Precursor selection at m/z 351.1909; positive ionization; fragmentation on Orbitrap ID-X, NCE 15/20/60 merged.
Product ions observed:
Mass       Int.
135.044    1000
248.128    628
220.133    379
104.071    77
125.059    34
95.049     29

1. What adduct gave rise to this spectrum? [M+H]+
2. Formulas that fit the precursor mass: C21H31ClS (+0.4 ppm), C18H26N2O5 (-1.6 ppm), C24H24F2 (-2.8 ppm), C18H29ClF2O2 (+3.5 ppm); 19 CHNOPSFCl formulas within 5 ppm
3. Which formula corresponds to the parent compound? C18H26N2O5
4. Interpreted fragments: 248.128 C14H18NO3+; 220.133 C13H18NO2+; 135.044 C8H7O2+; 125.059 C7H9O2+; 104.071 C4H10NO2+
5. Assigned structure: COC(=O)CCNC(=O)C(CC(C)C)NC(=O)c1ccc(OC)cc1
